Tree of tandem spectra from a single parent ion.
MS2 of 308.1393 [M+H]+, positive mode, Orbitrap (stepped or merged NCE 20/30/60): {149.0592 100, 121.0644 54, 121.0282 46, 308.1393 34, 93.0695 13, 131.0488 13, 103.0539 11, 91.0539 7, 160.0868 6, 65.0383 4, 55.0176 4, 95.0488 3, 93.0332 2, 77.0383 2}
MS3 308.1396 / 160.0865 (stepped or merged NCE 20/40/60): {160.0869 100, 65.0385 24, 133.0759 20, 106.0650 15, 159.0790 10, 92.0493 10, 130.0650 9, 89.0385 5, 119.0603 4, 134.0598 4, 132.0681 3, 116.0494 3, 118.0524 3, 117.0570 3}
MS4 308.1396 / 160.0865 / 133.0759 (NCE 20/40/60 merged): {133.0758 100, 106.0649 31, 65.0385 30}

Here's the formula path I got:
C18H18N3O2+, minus C9H8O2 gives C9H10N3+, minus CHN gives C8H9N2+
Q: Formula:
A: C18H17N3O2
Q: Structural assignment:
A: CCOc1ccccc1C(=O)Nc1ccc(-c2ccn[nH]2)cc1
